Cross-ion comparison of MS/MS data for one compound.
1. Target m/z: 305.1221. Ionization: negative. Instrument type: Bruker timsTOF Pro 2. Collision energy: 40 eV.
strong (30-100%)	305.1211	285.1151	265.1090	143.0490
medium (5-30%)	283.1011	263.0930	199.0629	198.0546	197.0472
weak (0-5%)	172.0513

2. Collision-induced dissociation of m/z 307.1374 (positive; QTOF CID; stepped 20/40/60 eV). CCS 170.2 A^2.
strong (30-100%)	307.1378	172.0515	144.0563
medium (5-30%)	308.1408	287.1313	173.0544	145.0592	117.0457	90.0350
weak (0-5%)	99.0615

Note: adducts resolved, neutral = 306.1294 from 305.1221 as [M-H]-; 306.1301 from 307.1374 as [M+H]+.
formula: C15H16F2N4O
fragments: from the [M+H]+ precursor, 287.1313 C15H16FN4O+, 172.0515 C9H6N3O+, 99.0615 C6H8F+
smiles: C1(C)CN(C(=O)c2cccc(-c3ncn[nH]3)c2)CCC1(F)F
name: 4,4-difluoro-3-methyl-1-[3-(1H-1,2,4-triazol-5-yl)benzoyl]piperidine
